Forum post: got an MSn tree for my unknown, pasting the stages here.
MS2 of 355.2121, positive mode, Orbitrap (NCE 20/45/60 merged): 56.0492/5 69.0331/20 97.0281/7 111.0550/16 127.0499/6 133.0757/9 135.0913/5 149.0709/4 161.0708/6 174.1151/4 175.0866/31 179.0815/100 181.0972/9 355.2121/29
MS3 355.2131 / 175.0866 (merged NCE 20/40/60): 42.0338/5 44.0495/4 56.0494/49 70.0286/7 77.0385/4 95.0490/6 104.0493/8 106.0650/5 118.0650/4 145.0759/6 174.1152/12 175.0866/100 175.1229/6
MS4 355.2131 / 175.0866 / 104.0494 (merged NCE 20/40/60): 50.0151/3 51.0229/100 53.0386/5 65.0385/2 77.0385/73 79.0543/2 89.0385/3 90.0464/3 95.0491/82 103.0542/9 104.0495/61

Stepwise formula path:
C20H27N4O2+, minus C10H16N2O gives C10H11N2O+, minus C3H5NO gives C7H6N+
ADDUCT: [M+H]+
FORMULA: C20H26N4O2
SMILES: Cn1ccnc1C1OCCC1C(=O)N1CCCN(c2ccccc2)CC1
